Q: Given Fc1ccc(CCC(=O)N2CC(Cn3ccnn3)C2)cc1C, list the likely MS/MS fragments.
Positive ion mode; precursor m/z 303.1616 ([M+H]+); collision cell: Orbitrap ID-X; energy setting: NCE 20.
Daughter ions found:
mz[70.0649]=10
mz[110.0711]=3
mz[122.0710]=2
mz[123.0603]=10
mz[137.0760]=4
mz[139.0976]=6
mz[140.0817]=47
mz[163.0917]=10
mz[165.0711]=3
mz[234.1291]=4
mz[303.1619]=100
